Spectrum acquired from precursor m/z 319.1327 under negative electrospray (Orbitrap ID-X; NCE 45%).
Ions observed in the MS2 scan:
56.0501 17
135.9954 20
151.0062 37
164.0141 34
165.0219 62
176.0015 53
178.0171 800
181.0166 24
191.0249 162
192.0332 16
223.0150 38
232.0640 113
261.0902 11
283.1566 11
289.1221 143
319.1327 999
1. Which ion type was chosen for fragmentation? [M-H]-
2. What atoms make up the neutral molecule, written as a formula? C16H21ClN4O
3. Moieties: tertiary amine, benzene ring, morpholine, pyrimidine, aryl chloride
4. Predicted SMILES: Clc1ccc2c(NCCCCN3CCOCC3)ncnc2c1
